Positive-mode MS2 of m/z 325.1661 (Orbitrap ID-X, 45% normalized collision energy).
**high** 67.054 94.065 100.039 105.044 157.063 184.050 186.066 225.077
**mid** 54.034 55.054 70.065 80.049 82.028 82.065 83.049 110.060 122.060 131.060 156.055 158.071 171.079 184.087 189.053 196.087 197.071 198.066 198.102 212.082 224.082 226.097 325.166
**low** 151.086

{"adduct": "[M+H]+", "neutral_mass": "324.1586", "precursor_ion": "C18H21N4O2+", "fragments": "186.066 C10H8N3O+; 184.050 C10H6N3O+; 157.063 C9H7N3+", "formula": "C18H20N4O2", "rdbe": "11", "groups": "amide; pyridine; pyrimidine", "smiles": "O=C(c1cnc(-c2ccccn2)nc1)N(CC1CCOC1)C1CC1"}
